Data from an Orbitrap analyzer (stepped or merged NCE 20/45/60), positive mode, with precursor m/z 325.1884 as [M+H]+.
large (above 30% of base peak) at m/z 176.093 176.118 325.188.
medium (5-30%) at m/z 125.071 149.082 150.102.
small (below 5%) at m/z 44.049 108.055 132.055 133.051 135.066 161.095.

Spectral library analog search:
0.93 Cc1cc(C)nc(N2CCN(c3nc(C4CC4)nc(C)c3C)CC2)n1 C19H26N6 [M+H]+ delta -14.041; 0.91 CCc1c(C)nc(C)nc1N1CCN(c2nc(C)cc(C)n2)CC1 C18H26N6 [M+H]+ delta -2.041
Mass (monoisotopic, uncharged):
324.1811
Formulas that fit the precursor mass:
C16H20N8 (+0.1 ppm), C18H23F3N2 (-0.6 ppm), C15H24F4N2O (-4.2 ppm), C13H26F2N4OS (+4.9 ppm); 12 CHNOPSFCl formulas within 5 ppm
Provide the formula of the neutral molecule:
C16H20N8
The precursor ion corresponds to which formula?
C16H21N8+
Best-matching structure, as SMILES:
Cc1cc(C)nc(N2CCN(c3ncnc4ncn(C)c34)CC2)n1
Any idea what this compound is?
6-[4-(4,6-dimethylpyrimidin-2-yl)piperazin-1-yl]-7-methyl-7H-purine
